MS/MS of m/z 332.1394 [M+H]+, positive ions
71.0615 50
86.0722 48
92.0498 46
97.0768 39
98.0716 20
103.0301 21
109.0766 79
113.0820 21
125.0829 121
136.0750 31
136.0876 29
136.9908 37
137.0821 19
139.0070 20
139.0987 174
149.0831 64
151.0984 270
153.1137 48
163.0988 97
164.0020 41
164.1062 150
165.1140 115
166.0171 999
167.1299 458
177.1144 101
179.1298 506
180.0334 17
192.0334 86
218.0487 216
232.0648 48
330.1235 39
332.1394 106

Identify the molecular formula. C15H18ClN7. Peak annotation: 179.1298 C9H15N4+; 167.1299 C8H15N4+; 166.0171 C7H5ClN3+. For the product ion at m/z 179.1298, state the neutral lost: C6H4ClN3. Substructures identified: nitrile, pyridine, piperidine, aryl chloride. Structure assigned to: 5-chloro-6-{4-[3-(dimethylamino)-1H-1,2,4-triazol-5-yl]piperidin-1-yl}pyridine-3-carbonitrile. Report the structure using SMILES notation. CN(C)c1n[nH]c(C2CCN(c3ncc(C#N)cc3Cl)CC2)n1. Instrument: Bruker timsTOF Pro 2. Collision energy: 40 eV. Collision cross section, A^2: 178.1.
